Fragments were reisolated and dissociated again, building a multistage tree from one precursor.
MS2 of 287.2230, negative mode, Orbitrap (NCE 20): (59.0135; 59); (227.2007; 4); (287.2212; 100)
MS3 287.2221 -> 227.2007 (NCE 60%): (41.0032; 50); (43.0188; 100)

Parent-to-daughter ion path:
C16H31O4- -(C2H4O2)-> C14H27O2-
1. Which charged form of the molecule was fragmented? [M-H]-
2. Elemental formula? C16H32O4
3. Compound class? Lipids and lipid-like molecules > Fatty Acyls > Fatty acids and conjugates
4. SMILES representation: CC(O)CCCCCCCCCCCC(O)CC(=O)O
5. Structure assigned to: 3,15-dihydroxyhexadecanoic acid
